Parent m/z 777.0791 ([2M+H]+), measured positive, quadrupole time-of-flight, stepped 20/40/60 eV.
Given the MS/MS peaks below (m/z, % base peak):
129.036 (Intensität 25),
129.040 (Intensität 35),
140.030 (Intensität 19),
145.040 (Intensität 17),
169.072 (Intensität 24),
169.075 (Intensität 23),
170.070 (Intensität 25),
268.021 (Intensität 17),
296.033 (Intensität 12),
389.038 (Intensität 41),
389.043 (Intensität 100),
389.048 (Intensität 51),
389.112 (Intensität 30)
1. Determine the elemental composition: C15H14F2N2O4S2
2. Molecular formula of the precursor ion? C30H29F4N4O8S4+
3. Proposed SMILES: O=S(=O)(Nc1c(F)cccc1F)c1cccc(S(=O)(=O)NC2CC2)c1
